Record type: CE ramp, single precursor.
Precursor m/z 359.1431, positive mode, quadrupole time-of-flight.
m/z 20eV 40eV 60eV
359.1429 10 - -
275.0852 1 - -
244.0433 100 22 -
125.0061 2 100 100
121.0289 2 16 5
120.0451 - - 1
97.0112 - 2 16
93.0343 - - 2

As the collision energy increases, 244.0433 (C13H10NO2S+) gives way to 125.0061 (C6H5OS+) as the dominant ion.
Question: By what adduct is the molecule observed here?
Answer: [M+H]+
Question: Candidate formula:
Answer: C19H22N2O3S
Question: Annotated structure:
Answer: N(C(=O)c1csc(C)c1)c1ccc(C(=O)N(C)C2CCOCC2)cc1
